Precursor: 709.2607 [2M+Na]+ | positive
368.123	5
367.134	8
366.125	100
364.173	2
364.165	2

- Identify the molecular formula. C18H21N3O2S
- Which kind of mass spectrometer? Bruker timsTOF Pro 2
- Collision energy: 20 eV
- CCS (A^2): 254.5
